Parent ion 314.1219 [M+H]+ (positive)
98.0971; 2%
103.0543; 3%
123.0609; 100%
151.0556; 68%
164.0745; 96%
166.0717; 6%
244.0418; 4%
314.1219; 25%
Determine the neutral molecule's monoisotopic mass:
313.1148
MolecularFormula:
C15H20FNO3S
Q: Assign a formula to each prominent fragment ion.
164.0745 C6H14NO2S+; 151.0556 C9H8FO+; 123.0609 C8H8F+
Functional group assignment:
amide, sulfone, benzene ring, aryl fluoride
Molecular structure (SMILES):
N1(C(=O)CCc2cccc(F)c2)CCS(=O)(=O)C(C)(C)C1
What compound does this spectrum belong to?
4-[3-(3-fluorophenyl)propanoyl]-2,2-dimethyl-1lambda6-thiomorpholine-1,1-dione
Instrument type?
Bruker timsTOF Pro 2
CE:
20 eV
Collision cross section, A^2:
170.6
